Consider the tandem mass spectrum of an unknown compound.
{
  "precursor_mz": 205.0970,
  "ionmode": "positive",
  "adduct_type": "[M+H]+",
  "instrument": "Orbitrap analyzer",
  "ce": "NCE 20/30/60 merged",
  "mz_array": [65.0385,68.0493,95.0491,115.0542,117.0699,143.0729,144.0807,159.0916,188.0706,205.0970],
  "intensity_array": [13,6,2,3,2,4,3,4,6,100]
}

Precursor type [M+H]+; M(neutral) = 205.0970 - 1.0073 = 204.0897 Da.
My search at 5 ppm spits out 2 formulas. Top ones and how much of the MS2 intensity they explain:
C11H12N2O2 -0.8 ppm, 100%
C6H13ClN6 +3.4 ppm, 44%
C6H13ClN6 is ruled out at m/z 143.0729, a fragment that C11H12N2O2 explains as C10H9N+.
Taking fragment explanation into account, C11H12N2O2 ranks highest (-0.8 ppm; RDBE 7).
Fragment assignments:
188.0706 C11H10NO2+, loss of ammonia (H3N)
159.0916 C10H11N2+, loss of formic acid (or H2O + CO) (CH2O2)
143.0729 C10H9N+, loss of CH4NO2
68.0493 C4H6N+, loss of C7H7NO2
Matched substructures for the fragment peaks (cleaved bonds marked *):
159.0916 *c1ccc(NC2=NCCC2)cc1
68.0493 *C1=NCCC1
Hit: 4-[(3,4-dihydro-2H-pyrrol-5-yl)amino]benzoic acid, C11H12N2O2, O=C(O)c1ccc(NC2=NCCC2)cc1
